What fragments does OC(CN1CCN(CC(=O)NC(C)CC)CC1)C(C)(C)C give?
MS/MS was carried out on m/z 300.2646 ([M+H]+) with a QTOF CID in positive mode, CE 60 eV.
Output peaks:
strong (>30%): 97.077 [C5H9N2+] 98.084 [C5H10N2+]
medium (5-30%): 70.066 [C4H8N+] 82.066 [C5H8N+] 83.061 [C4H7N2+] 86.061 [C4H8NO+] 100.076 [C5H10NO+] 111.092 [C6H11N2+] 112.099 [C6H12N2+] 113.108 [C6H13N2+] 124.100 [C7H12N2+] 143.118 [C7H15N2O+]
weak (<5%): 68.050 [C4H6N+] 96.069 [C5H8N2+] 109.077 [C6H9N2+] 123.092 [C7H11N2+]
Collision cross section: 179.5
